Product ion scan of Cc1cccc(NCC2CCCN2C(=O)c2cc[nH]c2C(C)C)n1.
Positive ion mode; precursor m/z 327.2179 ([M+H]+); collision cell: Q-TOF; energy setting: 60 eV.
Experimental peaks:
intense [30-100%]: 80.050, 93.058, 108.082, 121.053, 136.076 | moderate [5-30%]: 84.082, 92.050, 109.078
